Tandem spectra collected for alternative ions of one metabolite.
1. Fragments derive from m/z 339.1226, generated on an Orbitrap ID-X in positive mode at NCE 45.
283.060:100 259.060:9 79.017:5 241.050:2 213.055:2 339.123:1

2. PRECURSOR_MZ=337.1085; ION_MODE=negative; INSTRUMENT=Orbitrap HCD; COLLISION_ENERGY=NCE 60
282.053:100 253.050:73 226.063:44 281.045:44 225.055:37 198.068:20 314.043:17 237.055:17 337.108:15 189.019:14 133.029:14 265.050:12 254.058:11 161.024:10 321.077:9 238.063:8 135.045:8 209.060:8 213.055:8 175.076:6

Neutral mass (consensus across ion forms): 338.1153 from 339.1226 as [M+H]+; 338.1158 from 337.1085 as [M-H]-
1. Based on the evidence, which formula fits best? C20H18O5
2. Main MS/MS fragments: from the [M+H]+ precursor, 283.060 C16H11O5+
3. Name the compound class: Phenylpropanoids and polyketides / Isoflavonoids
4. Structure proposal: CC(C)=CCc1c(O)cc(O)c2c(=O)c(-c3ccc(O)cc3)coc12
5. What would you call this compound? Lupiwighteone
6. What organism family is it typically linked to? Fabaceae
